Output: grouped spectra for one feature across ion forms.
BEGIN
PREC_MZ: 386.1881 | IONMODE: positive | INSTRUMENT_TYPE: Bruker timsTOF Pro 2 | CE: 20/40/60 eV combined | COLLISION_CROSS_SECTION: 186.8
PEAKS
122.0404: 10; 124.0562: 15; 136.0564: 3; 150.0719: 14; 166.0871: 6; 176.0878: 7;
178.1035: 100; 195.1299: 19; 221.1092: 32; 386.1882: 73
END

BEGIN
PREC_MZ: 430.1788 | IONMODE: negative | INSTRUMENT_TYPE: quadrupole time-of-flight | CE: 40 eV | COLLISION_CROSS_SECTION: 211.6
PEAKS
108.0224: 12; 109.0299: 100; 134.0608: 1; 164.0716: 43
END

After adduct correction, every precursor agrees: 385.1808 from 386.1881 as [M+H]+; 385.1806 from 430.1788 as [M+HCOO]-.
Formula	C21H24FN3O3
Fragments	from the [M+HCOO]- precursor, 164.0716 C9H10NO2-, 109.0299 C6H5O2-
Smiles	O=C(NCC1COc2ccccc2O1)NC1CCN(c2ccc(F)cc2)CC1
